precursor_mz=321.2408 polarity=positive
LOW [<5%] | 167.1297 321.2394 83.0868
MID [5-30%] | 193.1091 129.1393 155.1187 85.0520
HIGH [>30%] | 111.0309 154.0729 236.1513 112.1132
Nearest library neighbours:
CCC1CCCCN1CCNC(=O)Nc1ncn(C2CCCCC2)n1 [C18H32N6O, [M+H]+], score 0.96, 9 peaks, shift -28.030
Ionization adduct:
[M+H]+
Exact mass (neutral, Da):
320.2325
Candidate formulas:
C18H31F3O (+2.6 ppm), C16H28N6O (+3.3 ppm), C18H37ClS (+9.6 ppm); 13 CHNOPSFCl formulas within 10 ppm
Give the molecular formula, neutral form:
C16H28N6O
Give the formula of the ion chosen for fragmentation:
C16H29N6O+
Which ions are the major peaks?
236.1513 C11H18N5O+, 154.0729 C5H8N5O+, 111.0309 C3H3N4O+
Ring/double-bond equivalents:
6
Proposed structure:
O=C(NCCN1CCCCC1)Nc1ncn(C2CCCCC2)n1
Instrument:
Bruker timsTOF Pro 2
Which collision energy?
40 eV
